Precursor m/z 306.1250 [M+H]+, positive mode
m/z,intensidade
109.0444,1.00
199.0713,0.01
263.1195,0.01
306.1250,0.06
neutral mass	305.1176
formula	C15H16FN3O3
precursor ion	C15H17FN3O3+
diagnostic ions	109.0444 = fluorobenzyl
smiles	CCOC(=O)c1cc(C(=O)NCc2cccc(F)c2)nn1C
instrument	Orbitrap ID-X
collision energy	NCE 15%
